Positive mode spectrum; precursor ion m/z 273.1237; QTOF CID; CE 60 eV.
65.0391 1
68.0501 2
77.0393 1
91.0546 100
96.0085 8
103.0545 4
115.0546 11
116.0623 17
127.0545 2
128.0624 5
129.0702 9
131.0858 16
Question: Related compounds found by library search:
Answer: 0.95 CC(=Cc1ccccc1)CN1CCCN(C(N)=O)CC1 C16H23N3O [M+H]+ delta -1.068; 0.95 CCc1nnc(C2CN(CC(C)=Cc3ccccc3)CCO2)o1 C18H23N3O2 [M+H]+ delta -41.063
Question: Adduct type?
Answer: [M+H]+
Question: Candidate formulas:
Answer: C15H16N2O3 (+1.2 ppm), C8H16N8OS (-1.3 ppm), C12H23ClF2S (-4.7 ppm), C7H21ClN6OS (-8.0 ppm), C11H22ClFO4 (-9.7 ppm); 28 CHNOPSFCl formulas within 10 ppm
Question: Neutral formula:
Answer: C15H16N2O3
Question: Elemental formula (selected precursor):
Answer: C15H17N2O3+
Question: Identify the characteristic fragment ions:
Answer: 91.0546 = benzyl/tropylium
Question: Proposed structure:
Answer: O=C(O)c1coc(CN2CCCC2c2ccccc2)n1
